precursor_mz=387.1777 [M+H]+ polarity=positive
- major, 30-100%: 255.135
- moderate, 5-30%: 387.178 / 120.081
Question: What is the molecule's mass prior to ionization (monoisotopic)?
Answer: 386.1703
Question: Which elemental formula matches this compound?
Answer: C18H22N6O4
Question: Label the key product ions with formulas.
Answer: 255.135 C13H15N6+; 120.081 C8H10N+
Question: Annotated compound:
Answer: APNEA
Question: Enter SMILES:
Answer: Nc1ccc(CCNc2ncnc3c2ncn3C2OC(CO)C(O)C2O)cc1
Question: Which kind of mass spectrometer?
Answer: Orbitrap ID-X
Question: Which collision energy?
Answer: NCE 20%
